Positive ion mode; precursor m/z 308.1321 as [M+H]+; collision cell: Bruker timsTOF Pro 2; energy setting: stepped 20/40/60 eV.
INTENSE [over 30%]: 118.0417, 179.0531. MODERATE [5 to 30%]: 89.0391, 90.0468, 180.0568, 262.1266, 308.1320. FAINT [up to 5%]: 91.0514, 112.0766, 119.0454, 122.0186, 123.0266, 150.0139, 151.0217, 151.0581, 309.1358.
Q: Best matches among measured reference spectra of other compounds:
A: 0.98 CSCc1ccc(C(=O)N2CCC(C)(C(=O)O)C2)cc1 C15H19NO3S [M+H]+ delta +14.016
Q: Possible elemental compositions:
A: C16H21NO3S (+2.0 ppm), C13H20ClF2N3O (-4.8 ppm), C9H21F3N3O3P (-7.9 ppm); 32 CHNOPSFCl formulas within 10 ppm
Q: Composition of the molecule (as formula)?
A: C16H21NO3S
Q: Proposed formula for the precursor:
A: C16H22NO3S+
Q: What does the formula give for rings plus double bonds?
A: 7
Q: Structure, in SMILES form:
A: CCSCc1ccc(C(=O)N2CCC(C)(C(=O)O)C2)cc1
